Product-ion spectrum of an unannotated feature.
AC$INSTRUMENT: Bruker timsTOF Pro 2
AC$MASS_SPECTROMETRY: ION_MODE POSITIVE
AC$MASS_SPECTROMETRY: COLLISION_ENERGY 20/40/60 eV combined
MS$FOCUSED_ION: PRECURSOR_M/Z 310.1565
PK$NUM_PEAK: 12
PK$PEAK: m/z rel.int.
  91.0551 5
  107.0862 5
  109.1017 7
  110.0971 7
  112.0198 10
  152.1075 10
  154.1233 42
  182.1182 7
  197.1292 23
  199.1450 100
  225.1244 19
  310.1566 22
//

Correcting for [M+H]+, the parent compound comes out at 310.1565 - 1.0073 = 309.1492 Da.
Formula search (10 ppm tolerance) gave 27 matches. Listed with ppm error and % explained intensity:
C15H20FN3O3 +1.1 ppm, 100%
C10H21ClFN7O +3.9 ppm, 93%
C9H21FN7O2P +4.5 ppm, 100%
C11H16FN9O +9.8 ppm, 92%
Tie-break: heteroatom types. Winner C15H20FN3O3 (+1.1 ppm, RDBE 7); runner-up C9H21FN7O2P needs more element kinds.
Reading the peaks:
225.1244 C11H17N2O3+, loss of C4H4FN
199.1450 C10H19N2O2+, loss of C5H2FNO
154.1233 C9H16NO+, loss of C6H5FN2O2
152.1075 C9H14NO+, loss of C6H7FN2O2
112.0198 C5H3FNO+, loss of C10H18N2O2
Substructure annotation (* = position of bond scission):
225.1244 *C(=O)N1CCC(C2CCC(C(N)=O)O2)CC1
199.1450 *N1CCC(C2CCC(C(N)=O)O2)CC1
154.1233 *C1CCC(C2CCN(*)CC2)O1
152.1075 *C1CCC(C2CCN(*)CC2)O1
Taken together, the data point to NC(=O)C1CCC(C2CCN(C(=O)c3cc(F)c[nH]3)CC2)O1 (C15H20FN3O3).
